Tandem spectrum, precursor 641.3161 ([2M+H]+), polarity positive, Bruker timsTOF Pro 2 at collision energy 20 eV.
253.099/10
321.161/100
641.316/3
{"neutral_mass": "320.1536", "formula": "C17H21FN2O3", "precursor_ion": "C34H43F2N4O6+", "smiles": "C1(C(=O)Nc2ccc(F)cc2OC2CCCC2)CCCC(=O)N1"}
